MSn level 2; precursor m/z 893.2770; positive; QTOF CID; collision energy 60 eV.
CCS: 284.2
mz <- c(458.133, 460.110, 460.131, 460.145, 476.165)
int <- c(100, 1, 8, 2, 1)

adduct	[2M+Na]+
formula	C18H24F3N3O4S
